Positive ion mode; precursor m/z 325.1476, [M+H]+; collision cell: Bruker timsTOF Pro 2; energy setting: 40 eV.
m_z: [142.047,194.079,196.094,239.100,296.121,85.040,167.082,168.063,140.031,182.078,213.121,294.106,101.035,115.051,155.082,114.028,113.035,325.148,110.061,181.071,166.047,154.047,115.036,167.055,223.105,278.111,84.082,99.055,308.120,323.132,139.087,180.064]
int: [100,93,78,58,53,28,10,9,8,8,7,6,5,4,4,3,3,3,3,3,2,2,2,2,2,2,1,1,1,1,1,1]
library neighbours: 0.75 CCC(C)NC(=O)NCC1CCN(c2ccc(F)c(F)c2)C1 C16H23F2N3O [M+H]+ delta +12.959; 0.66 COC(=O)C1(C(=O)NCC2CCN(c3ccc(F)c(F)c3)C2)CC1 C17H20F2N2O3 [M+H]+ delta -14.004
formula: C15H18F2N4O2
smiles: O=C1NCC(C(=O)NCC2CCN(c3ccc(F)c(F)c3)C2)N1
name: N-{[1-(3,4-difluorophenyl)pyrrolidin-3-yl]methyl}-2-oxoimidazolidine-4-carboxamide
